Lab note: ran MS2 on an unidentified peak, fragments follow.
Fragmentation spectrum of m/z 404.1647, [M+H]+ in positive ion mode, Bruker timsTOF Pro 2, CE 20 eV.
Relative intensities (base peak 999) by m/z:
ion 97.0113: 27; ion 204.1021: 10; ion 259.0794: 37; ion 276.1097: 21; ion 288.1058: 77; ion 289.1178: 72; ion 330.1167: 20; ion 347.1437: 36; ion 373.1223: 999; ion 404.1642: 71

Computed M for [M+H]+: 404.1647 - 1.0073 = 403.1574
Candidates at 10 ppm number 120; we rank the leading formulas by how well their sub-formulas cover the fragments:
C11H27FN7O4PS +1.8 ppm, 100%
C20H25N3O4S +2.1 ppm, 100%
C11H24F6N5O2P +0.6 ppm, 98%
C13H25N9O2S2 +0.4 ppm, 94%
C14H24F3N3O7 +2.0 ppm, 92%
Equal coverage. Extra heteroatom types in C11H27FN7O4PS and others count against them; C20H25N3O4S stands (+2.1 ppm, RDBE 10).
Key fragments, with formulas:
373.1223 C19H21N2O4S+, loss of methylamine (CH5N)
347.1437 C18H23N2O3S+, loss of C2H3NO
289.1178 C15H17N2O4+, loss of C5H9NS
288.1058 C16H18NO2S+, loss of C4H8N2O2
259.0794 C15H15O2S+, loss of C5H11N3O2
For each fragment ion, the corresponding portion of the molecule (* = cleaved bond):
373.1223 *C(=O)NC(=O)CCN1CCc2cc(OC)c(OC)cc2C1c1cccs1
347.1437 *NC(=O)CCN1CCc2cc(OC)c(OC)cc2C1c1cccs1
289.1178 *C(=O)NC(=O)CCN1CCc2cc(OC)c(OC)cc2C1*
288.1058 *CN1CCc2cc(OC)c(OC)cc2C1c1cccs1
Formula C20H25N3O4S - structure CNC(=O)NC(=O)CCN1CCc2cc(OC)c(OC)cc2C1c1cccs1.
